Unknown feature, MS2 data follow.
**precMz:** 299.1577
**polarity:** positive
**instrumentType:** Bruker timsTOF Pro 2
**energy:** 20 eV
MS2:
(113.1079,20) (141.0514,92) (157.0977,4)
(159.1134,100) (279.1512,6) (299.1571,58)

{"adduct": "[M+H]+", "formula": "C15H20F2N2O2", "groups": "carboxylic acid, tertiary amine, benzene ring, piperazine, aryl fluoride", "smiles": "CC(C(=O)O)N1CCN(C(C)c2ccc(F)cc2F)CC1", "name": "2-{4-[1-(2,4-difluorophenyl)ethyl]piperazin-1-yl}propanoic acid"}
